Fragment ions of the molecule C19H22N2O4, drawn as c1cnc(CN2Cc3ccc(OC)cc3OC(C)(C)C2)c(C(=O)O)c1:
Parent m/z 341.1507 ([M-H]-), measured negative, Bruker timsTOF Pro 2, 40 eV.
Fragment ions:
peak & mass/charge & RelativeIntensity & assignment \\
1 & 92.050 & 33 & C6H6N- \\
2 & 121.029 & 100 & C7H5O2- \\
3 & 137.060 & 3 & C8H9O2- \\
4 & 161.108 & 11 & C10H13N2- \\
Collision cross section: 197.5
